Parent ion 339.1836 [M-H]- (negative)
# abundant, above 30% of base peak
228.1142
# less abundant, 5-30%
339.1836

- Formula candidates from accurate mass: C17H29N2O3P (-2.1 ppm), C19H24N4O2 (+2.8 ppm), C14H24F4N4O (+6.6 ppm), C16H28N4O2S (-7.1 ppm); 37 CHNOPSFCl formulas within 10 ppm
- What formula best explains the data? C19H24N4O2
- Peak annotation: 228.1142 C13H14N3O-
- Report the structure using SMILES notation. N1(C(=O)c2cccc3cc[nH]c23)CCN(CCC(=O)NC2CC2)CC1
- MS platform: Bruker timsTOF Pro 2
- Collision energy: 20 eV
- CCS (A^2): 177.3
